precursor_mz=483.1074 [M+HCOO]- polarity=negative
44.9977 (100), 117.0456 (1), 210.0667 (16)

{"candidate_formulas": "C28H19FO2S (+0.5 ppm), C22H19ClN4O4 (-0.7 ppm), C14H26Cl2F2N4O3S (+4.8 ppm); 147 CHNOPSFCl formulas within 5 ppm", "formula": "C22H19ClN4O4", "precursor_ion": "C23H20ClN4O6-", "smiles": "COc1cc(CNc2cccc(-c3nc4ncccc4o3)c2)cc(Cl)c1OCC(N)=O", "instrument": "Orbitrap ID-X", "collision_energy": "60% (normalized)"}
